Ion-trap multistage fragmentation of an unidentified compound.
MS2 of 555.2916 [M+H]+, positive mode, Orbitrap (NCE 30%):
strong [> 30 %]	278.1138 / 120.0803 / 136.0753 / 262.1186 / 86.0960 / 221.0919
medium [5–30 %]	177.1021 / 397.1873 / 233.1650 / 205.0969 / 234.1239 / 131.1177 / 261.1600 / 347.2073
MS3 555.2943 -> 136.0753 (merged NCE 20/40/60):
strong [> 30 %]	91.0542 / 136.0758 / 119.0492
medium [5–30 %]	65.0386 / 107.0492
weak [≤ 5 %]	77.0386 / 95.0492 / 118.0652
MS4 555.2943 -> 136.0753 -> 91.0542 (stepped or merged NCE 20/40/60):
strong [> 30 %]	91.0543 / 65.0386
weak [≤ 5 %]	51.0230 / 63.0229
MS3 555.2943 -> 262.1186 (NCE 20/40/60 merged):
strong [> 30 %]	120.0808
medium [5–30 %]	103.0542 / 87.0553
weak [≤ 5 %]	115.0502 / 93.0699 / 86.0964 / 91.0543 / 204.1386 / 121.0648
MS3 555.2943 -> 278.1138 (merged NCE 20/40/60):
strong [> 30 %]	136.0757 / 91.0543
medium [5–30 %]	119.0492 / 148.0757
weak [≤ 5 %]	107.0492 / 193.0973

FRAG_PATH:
C28H39N6O6+ -(C20H29N5O5)-> C8H10NO+ -(CH3NO)-> C7H7+
C28H39N6O6+ -(C15H23N3O3)-> C13H16N3O3+
C28H39N6O6+ -(C15H23N3O2)-> C13H16N3O4+
1. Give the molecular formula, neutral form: C28H38N6O6
2. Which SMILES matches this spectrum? CC(C)CC(NC(=O)C(Cc1ccccc1)NC(=O)CNC(=O)CNC(=O)C(N)Cc1ccc(O)cc1)C(N)=O
3. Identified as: Leu-Enkephalin amide
